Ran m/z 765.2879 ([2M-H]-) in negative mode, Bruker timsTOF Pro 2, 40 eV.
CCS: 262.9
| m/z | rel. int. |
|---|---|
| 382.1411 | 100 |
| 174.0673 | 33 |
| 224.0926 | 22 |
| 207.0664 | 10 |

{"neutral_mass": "383.1481", "formula": "C20H21N3O5", "fragments": "382.1411 C20H20N3O5-, 224.0926 C11H14NO4-, 207.0664 C11H11O4-, 174.0673 C9H8N3O-", "groups": "carboxylic acid; amide; methoxy; benzene ring; pyrazole", "smiles": "c12ccccc1c(CC(=O)NC(CC(=O)O)c1ccc(OC)c(OC)c1)n[nH]2"}
